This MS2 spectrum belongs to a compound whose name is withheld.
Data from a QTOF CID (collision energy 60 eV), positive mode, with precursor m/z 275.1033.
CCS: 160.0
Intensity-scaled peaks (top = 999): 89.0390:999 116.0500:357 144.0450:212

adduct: [M+H]+
formula: C14H14N2O4
groups: carboxylic acid, amide, benzene ring, indole, morpholine
smiles: O=C(O)C1CN(C(=O)c2cc3ccccc3[nH]2)CCO1
name: 4-(1H-indole-2-carbonyl)morpholine-2-carboxylic acid
